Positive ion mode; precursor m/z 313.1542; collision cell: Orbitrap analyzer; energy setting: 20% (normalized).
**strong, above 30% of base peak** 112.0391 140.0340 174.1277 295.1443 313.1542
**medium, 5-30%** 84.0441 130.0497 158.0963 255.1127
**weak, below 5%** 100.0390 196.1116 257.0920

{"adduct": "[M+H]+", "formula": "C18H20N2O3", "smiles": "CC1=CC(C)(C)N(C(=O)CN2C(=O)CCC2=O)c2ccccc21"}
